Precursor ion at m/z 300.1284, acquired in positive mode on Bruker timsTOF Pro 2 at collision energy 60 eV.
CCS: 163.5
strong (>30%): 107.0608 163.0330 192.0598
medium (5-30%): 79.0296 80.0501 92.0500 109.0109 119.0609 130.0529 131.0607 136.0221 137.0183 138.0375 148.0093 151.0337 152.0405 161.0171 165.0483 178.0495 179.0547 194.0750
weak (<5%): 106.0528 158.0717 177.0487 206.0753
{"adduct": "[M+H]+", "formula": "C15H17N5S", "smiles": "C(Cc1cnccn1)N(C)c1ncnc2sc(C)c(C)c12"}
